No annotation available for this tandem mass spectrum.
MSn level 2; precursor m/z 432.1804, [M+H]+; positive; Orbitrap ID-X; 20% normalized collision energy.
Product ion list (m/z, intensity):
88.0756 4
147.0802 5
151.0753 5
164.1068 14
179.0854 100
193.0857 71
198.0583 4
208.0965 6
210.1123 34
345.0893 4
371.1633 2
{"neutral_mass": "431.1733", "formula": "C26H25NO5", "groups": "carboxylic acid; phenol; carbamate; benzene ring", "smiles": "Cc1cc(O)cc(C)c1CC(NC(=O)OCC1c2ccccc2-c2ccccc21)C(=O)O", "name": "Fmoc-D-2,6-Dimethyltyrosine"}
